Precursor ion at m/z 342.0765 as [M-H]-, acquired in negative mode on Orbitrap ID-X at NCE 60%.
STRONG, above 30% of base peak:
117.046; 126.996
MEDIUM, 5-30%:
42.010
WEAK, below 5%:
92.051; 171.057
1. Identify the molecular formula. C16H14ClN5O2
2. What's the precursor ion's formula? C16H13ClN5O2-
3. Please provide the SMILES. O=C(COc1ccc(Cl)cc1)NCc1nnnn1-c1ccccc1
